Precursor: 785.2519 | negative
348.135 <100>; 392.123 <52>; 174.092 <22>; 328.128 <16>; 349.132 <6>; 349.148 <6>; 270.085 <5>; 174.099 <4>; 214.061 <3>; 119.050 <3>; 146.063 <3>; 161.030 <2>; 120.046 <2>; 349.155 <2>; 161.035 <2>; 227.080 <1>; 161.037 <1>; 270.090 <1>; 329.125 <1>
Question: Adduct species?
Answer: [2M-H]-
Question: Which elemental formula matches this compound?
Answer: C19H18F3N3O3
Question: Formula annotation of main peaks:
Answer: 174.092 C11H12NO-
Question: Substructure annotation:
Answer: carboxylic acid; amide; benzene ring; pyridine; piperidine; trifluoromethyl
Question: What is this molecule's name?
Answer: 3-({1-[5-(trifluoromethyl)pyridin-2-yl]piperidin-4-yl}carbamoyl)benzoic acid
Question: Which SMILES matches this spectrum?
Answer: O=C(O)c1cccc(C(=O)NC2CCN(c3ccc(C(F)(F)F)cn3)CC2)c1
Question: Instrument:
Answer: Bruker timsTOF Pro 2
Question: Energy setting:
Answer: 60 eV
Question: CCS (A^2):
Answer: 286.6
